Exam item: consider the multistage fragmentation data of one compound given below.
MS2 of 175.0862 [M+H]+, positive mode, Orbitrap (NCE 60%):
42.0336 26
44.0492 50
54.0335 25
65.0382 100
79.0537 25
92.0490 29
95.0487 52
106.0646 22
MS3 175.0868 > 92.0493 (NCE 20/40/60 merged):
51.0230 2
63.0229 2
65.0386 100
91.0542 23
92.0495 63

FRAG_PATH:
C10H11N2O+ -(C4H5NO)-> C6H6N+
Write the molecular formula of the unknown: C10H10N2O
Structure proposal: c1ccccc1N1N=C(C)CC1=O
Title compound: edaravone
